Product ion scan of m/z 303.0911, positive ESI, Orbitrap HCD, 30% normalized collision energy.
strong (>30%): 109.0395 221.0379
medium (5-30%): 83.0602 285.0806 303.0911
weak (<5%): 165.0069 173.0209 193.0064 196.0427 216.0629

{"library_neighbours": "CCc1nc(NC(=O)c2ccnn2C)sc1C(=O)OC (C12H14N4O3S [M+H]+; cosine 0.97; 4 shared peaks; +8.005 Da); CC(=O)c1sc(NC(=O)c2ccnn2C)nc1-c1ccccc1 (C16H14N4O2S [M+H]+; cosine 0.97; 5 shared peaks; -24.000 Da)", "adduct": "[M+H]+", "candidate_formulas": "C14H20ClO3P (-0.1 ppm), C14H14N4O2S (+0.3 ppm), C12H16FN2O4P (+2.2 ppm); 26 CHNOPSFCl formulas within 5 ppm", "formula": "C14H14N4O2S", "precursor_ion": "C14H15N4O2S+", "fragments": "285.0806 C14H13N4OS+, 221.0379 C10H9N2O2S+, 109.0395 C5H5N2O+, 83.0602 C4H7N2+", "groups": "amide, benzene ring, pyrazole, thiazole", "smiles": "c1cc(OCC)cc2sc(NC(=O)c3ccnn3C)nc12"}
